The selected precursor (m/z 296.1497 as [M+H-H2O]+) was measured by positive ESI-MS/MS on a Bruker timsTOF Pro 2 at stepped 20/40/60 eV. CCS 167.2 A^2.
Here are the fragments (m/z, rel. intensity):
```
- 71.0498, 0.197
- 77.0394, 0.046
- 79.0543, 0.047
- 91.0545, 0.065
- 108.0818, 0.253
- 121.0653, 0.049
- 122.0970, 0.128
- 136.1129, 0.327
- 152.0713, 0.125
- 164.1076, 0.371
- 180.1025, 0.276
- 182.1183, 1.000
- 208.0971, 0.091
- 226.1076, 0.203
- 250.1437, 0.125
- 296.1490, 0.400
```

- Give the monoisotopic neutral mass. 313.1525
- Precursor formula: C15H22NO5+
- Exercise: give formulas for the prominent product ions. 182.1183 C10H16NO2+; 180.1025 C10H14NO2+; 164.1076 C10H14NO+; 136.1129 C9H14N+; 108.0818 C7H10N+
- formula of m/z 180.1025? C10H14NO2+
- m/z 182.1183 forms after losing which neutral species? C5H6O3
- Based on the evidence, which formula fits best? C15H23NO6
- What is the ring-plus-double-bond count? 5
- Present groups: carboxylic acid; alcohol; carbamate; piperidine
- Name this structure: 1-{3-hydroxy-1-[(oxolan-3-yloxy)carbonyl]piperidin-3-yl}cyclobutane-1-carboxylic acid
- Give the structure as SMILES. O=C(OC1CCOC1)N1CCCC(O)(C2(C(=O)O)CCC2)C1
